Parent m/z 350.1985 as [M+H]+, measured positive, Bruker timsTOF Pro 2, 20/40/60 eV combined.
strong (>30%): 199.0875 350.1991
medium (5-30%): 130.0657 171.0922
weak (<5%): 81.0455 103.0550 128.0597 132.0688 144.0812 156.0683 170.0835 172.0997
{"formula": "C20H23N5O", "smiles": "C1CC(c2cn[nH]c2)CN(C(=O)c2ccc(-n3nc(C)cc3C)cc2)C1"}
